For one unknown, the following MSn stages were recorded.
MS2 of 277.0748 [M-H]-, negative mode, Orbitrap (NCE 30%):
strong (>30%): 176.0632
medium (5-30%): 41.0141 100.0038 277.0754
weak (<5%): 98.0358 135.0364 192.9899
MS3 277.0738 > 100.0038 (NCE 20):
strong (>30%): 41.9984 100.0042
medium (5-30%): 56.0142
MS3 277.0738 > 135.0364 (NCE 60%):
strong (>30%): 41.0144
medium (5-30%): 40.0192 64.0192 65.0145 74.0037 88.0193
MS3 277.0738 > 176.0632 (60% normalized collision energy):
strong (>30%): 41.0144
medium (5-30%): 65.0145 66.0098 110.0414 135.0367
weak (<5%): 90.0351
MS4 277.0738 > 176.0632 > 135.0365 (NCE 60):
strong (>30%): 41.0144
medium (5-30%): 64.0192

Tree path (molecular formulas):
C12H10FN4O3- -(C9H8FN3)-> C3H2NO3-
C12H10FN4O3- -(C3H3NO3)-> C9H7FN3- -(C2H3N)-> C7H4FN2-
Suggest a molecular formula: C12H11FN4O3. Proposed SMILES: Cc1nc(C(=O)NCC(=O)O)nn1-c1ccc(F)cc1. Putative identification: 2-{[1-(4-fluorophenyl)-5-methyl-1H-1,2,4-triazol-3-yl]formamido}acetic acid.
